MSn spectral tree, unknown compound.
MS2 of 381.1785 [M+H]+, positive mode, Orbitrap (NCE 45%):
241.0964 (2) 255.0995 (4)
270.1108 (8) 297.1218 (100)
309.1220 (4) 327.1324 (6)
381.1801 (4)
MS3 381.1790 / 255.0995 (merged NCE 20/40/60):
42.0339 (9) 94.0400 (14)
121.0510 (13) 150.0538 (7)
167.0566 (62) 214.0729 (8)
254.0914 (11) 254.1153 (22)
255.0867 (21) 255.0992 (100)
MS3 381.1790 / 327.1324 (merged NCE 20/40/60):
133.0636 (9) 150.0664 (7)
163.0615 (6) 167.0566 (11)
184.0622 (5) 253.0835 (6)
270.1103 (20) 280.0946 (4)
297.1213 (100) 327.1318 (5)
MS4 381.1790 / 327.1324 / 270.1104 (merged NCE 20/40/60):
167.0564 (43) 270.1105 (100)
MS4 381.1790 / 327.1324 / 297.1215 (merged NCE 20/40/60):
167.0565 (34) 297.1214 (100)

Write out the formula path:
C18H21N8O2+, minus C4H6 gives C14H15N8O2+, minus CH2O gives C13H13N8O+
Q: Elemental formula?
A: C18H20N8O2
Q: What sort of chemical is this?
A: Organoheterocyclic compounds > Imidazopyrimidines > Purines and purine derivatives
Q: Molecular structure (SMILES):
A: Cc1cc2ncnn2cc1Nc1ncc2c(n1)n(C1CCOCC1)c(=O)n2C
